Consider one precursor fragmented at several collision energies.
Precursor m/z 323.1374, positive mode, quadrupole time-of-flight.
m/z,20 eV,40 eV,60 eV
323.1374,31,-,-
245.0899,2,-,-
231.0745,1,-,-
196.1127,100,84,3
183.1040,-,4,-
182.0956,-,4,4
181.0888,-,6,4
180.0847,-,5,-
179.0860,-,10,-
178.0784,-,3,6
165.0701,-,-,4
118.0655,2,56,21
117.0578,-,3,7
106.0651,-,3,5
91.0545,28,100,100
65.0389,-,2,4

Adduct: [M+H]+
Fragments: 179.0860 C14H11+; 118.0655 C8H8N+; 91.0545 C7H7+
Formula: C17H17F3N2O
Smiles: O=C(CNc1ccccc1Cc1ccccc1)NCC(F)(F)F
